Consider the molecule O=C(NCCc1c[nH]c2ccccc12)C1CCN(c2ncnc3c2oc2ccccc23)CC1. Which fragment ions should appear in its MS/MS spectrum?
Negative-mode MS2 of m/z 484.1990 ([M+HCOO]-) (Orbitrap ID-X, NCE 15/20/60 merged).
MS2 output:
184.0515;100 "C10H6N3O-",438.1934;67 "C26H24N5O2-",41.9982;9 "CNO-",44.9977;8,252.1144;8 "C15H14N3O-",295.1201;4 "C16H15N4O2-",110.0609;4 "C6H8NO-",253.1352;3 "C16H17N2O-"
